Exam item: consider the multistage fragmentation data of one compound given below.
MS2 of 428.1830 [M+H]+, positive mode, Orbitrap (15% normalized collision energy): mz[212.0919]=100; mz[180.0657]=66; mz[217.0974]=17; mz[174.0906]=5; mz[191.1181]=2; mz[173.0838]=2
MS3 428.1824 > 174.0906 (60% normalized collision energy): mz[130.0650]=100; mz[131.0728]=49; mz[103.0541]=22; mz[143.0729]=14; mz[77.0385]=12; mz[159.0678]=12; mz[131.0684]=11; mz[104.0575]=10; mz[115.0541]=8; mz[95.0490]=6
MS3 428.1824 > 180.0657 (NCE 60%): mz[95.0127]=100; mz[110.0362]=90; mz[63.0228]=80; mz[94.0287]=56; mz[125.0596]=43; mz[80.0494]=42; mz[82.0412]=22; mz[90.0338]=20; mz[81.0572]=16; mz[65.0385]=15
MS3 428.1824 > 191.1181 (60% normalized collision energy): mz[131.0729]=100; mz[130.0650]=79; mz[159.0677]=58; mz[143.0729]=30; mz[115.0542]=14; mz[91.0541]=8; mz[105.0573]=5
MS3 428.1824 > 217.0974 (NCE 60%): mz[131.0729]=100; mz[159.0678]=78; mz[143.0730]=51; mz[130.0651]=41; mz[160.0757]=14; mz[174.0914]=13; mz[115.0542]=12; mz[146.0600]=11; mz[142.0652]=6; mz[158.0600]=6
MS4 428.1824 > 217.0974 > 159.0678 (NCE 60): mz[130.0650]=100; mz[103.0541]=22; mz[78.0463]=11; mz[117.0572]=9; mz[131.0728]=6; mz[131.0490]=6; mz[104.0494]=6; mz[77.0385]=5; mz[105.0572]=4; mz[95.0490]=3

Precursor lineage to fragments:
C22H26N3O6+ -(C11H14N2O5)-> C11H12NO+
C22H26N3O6+ -(C13H16N2O3)-> C9H10NO3+
C22H26N3O6+ -(C11H11NO5)-> C11H15N2O+
C22H26N3O6+ -(C10H13NO4)-> C12H13N2O2+ -(C2H4NO)-> C10H9NO+
formula: C22H25N3O6
smiles: COC(=O)c1cc(OC)c(OC)cc1NC(=O)NCCc1c[nH]c2ccc(OC)cc12
name: methyl 4,5-dimethoxy-2-({[2-(5-methoxy-1H-indol-3-yl)ethyl]carbamoyl}amino)benzoate
